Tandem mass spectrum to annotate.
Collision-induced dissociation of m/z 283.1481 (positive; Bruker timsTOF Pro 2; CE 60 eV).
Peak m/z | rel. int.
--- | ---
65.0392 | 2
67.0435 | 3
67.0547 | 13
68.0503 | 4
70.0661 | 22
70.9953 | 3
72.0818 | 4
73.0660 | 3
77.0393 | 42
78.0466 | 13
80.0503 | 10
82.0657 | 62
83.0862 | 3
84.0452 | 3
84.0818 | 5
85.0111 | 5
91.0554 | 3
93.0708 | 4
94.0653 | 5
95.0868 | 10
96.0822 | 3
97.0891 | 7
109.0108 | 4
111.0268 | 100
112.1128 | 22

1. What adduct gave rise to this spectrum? [M+H]+
2. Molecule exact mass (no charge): 282.1402
3. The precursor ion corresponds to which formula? C14H23N2O2S+
4. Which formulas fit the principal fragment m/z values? 111.0268 C6H7S+, 82.0657 C5H8N+, 70.0661 C4H8N+
5. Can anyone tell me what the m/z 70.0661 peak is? C4H8N+
6. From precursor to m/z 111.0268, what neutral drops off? C8H16N2O2
7. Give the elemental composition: C14H22N2O2S
8. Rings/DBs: 5
9. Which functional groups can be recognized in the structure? urea, morpholine, thiophene
10. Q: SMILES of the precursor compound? CC1CN(C(=O)NCCc2ccsc2)CC(C)(C)O1
